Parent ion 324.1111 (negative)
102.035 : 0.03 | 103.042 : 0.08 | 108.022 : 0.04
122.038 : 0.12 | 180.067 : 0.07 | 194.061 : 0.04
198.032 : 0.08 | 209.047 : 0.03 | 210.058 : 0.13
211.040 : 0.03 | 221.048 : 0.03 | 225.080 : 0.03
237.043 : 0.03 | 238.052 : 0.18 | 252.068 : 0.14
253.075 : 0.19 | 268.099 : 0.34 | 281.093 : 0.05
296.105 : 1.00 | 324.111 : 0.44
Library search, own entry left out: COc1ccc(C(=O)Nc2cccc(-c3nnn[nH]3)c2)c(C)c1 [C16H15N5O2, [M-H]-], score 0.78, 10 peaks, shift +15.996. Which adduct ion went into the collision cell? [M-H]-. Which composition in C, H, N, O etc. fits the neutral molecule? C16H15N5O3. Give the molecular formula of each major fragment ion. 238.052 C14H8NO3-, 210.058 C13H8NO2-, 194.061 C13H8NO-, 180.067 C9H10NO3-, 103.042 C7H5N-. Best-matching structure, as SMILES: COc1cc(OC)cc(C(=O)Nc2cccc(-c3nnn[nH]3)c2)c1. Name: 3,5-dimethoxy-N-[3-(1H-1,2,3,4-tetrazol-5-yl)phenyl]benzamide. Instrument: Bruker timsTOF Pro 2. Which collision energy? 20/40/60 eV combined. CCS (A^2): 180.7.
